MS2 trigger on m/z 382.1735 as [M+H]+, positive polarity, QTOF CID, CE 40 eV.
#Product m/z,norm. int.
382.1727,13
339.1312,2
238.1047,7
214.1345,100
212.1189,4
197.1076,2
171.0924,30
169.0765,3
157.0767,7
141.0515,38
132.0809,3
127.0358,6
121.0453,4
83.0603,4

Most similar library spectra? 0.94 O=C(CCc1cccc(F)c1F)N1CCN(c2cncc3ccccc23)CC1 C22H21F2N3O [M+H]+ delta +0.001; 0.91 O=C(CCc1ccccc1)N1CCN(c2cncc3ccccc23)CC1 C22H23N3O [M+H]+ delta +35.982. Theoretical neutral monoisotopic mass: 381.1653. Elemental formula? C22H21F2N3O. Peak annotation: 238.1047 C13H14F2NO+; 141.0515 C8H7F2+; 127.0358 C7H5F2+. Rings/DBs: 13. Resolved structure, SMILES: O=C(CCc1cc(F)ccc1F)N1CCN(c2cncc3ccccc23)CC1.
